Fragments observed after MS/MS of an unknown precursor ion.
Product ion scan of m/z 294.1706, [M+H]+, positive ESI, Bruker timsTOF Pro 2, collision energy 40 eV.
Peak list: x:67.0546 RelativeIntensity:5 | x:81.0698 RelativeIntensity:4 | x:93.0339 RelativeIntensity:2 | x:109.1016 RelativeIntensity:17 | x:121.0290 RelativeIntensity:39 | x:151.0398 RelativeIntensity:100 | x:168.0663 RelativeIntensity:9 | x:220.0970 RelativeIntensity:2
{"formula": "C16H23NO4", "groups": "amide; furan", "smiles": "O1C(C)(C)CC(NC(=O)c2occ3c2CCOC3)C1(C)C"}
